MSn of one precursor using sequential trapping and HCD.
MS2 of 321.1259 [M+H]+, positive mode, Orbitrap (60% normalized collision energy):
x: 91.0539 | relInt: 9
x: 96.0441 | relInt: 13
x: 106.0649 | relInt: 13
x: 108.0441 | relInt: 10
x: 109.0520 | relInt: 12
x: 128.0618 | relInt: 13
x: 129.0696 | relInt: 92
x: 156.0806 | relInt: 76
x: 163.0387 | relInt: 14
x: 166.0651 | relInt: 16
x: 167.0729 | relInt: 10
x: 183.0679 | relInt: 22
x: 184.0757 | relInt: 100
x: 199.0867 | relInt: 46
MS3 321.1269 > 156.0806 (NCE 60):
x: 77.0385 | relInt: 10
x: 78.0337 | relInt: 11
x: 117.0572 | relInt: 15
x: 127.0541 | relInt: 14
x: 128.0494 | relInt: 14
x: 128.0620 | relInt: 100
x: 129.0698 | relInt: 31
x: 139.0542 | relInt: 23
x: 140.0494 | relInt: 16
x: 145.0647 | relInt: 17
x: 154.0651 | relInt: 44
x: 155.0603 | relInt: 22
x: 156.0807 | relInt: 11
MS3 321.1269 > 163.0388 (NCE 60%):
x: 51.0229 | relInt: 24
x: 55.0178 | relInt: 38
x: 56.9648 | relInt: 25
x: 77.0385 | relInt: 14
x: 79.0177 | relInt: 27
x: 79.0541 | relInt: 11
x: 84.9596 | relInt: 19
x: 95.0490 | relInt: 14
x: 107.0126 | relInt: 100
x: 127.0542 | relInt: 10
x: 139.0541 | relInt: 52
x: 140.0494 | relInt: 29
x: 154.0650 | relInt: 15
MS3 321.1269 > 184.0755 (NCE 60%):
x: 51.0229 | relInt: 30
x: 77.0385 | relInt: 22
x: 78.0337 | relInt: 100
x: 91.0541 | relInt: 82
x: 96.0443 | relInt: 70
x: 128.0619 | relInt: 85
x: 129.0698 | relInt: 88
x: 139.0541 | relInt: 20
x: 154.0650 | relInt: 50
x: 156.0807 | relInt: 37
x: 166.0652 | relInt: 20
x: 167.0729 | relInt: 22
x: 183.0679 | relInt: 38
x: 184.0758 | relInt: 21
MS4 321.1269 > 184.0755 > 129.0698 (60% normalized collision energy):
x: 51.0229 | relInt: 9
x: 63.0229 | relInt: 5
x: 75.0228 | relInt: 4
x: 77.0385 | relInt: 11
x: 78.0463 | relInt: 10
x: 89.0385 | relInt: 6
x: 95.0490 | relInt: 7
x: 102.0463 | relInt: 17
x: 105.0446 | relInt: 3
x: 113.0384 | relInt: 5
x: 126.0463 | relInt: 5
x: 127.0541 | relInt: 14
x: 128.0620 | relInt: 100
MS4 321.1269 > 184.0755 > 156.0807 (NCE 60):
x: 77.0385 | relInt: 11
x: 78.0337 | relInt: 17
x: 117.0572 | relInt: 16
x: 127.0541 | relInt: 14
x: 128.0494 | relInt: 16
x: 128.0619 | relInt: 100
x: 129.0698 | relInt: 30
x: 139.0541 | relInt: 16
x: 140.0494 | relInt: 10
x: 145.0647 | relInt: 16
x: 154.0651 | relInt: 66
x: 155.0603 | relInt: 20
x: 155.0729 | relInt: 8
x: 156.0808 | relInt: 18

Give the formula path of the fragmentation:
C16H21N2O3S+ -(C5H11NO3S)-> C11H10N+
C16H21N2O3S+ -(C4H11NO2S)-> C12H10NO+ -(C2HNO)-> C10H9+
C16H21N2O3S+ -(C4H11NO2S)-> C12H10NO+ -(CO)-> C11H10N+
{"formula": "C16H20N2O3S", "name": "N-METHYL-N-[(2-PHENOXYPYRIDIN-3-YL)METHYL]PROPANE-1-SULFONAMIDE", "smiles": "CCCS(=O)(=O)N(C)Cc1cccnc1Oc1ccccc1"}
